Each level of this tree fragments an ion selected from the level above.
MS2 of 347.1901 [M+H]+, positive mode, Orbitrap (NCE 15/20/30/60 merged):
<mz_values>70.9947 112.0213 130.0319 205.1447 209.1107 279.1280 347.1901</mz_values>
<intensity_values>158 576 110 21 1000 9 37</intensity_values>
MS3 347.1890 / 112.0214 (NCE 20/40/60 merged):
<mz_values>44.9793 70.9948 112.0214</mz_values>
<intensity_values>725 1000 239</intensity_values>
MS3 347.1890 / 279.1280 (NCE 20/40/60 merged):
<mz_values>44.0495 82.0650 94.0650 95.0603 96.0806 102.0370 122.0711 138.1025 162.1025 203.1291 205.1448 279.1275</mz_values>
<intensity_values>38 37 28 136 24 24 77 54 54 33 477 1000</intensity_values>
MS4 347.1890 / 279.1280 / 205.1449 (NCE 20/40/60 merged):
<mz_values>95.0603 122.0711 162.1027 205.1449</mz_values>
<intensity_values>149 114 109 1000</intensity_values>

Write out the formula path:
C18H27N4OS+, minus C13H21N3O gives C5H6NS+
Question: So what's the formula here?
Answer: C18H26N4OS
Question: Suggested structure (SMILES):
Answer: Cc1nc(C)c(C)c(OCC2CCN(Cc3csc(C)n3)CC2)n1
Question: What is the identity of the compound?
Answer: 2,4,5-trimethyl-6-({1-[(2-methyl-1,3-thiazol-4-yl)methyl]piperidin-4-yl}methoxy)pyrimidine
